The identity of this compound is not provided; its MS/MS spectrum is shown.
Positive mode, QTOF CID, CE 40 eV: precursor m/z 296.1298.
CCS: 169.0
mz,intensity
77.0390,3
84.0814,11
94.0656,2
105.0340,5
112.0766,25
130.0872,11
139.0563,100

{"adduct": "[M+H]+", "neutral_mass": "295.1220", "precursor_ion": "C15H19FNO4+", "fragments": "139.0563 C8H8FO+; 130.0872 C6H12NO2+; 112.0766 C6H10NO+; 105.0340 C7H5O+; 84.0814 C5H10N+", "diagnostic_ions": "84.0814 = tetrahydropyridinium (piperidine type); 77.0390 = phenyl", "formula": "C15H18FNO4", "rdbe": "7", "groups": "carboxylic acid; amide; methoxy; benzene ring; piperidine; aryl fluoride", "smiles": "COc1ccc(CC(=O)N2CCC(C(=O)O)CC2)cc1F"}
